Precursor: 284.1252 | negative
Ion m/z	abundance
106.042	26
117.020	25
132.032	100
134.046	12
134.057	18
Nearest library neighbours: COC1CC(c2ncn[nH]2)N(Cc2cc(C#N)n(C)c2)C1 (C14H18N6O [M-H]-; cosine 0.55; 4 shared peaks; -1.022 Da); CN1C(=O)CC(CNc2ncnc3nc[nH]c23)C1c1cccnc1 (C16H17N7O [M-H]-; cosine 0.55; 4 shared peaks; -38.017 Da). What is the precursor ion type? [M-H]-. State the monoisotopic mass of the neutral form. 285.1338. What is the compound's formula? C13H15N7O. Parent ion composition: C13H14N7O-. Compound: 1-methyl-N-[2-({1H-pyrazolo[4,3-d]pyrimidin-5-yl}amino)ethyl]-1H-pyrrole-2-carboxamide. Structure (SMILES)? c12cnc(NCCNC(=O)c3cccn3C)nc1cn[nH]2. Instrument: Bruker timsTOF Pro 2. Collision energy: 60 eV. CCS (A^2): 180.2.
